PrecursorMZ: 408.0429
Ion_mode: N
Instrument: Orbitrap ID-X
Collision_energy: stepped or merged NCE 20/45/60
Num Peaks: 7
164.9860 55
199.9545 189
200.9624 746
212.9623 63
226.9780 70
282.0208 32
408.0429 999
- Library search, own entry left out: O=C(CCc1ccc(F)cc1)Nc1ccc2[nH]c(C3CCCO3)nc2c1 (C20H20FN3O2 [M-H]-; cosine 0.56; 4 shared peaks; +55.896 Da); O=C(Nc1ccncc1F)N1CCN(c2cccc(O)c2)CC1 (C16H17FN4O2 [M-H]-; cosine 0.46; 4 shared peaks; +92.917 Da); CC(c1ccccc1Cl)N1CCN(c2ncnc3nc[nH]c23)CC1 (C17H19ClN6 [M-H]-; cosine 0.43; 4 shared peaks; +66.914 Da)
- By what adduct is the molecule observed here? [M-H]-
- what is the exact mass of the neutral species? 409.0515
- Which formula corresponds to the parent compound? C19H18Cl3N3O
- What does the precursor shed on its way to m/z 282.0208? C7H7Cl
- What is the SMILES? O=c1[nH]c2cc(Cl)c(Cl)cc2n1C1CCN(Cc2ccc(Cl)cc2)CC1
